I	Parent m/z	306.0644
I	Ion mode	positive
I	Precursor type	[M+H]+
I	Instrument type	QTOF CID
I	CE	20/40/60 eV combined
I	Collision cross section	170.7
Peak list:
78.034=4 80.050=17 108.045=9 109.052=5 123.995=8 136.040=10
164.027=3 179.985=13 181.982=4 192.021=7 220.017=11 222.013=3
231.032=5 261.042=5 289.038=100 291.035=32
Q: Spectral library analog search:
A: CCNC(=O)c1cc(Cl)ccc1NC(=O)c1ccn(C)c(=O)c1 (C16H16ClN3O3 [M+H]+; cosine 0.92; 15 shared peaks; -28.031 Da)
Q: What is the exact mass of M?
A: 305.0567
Q: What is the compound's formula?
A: C14H12ClN3O3
Q: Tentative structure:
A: Cn1ccc(C(=O)Nc2cc(Cl)ccc2C(N)=O)cc1=O
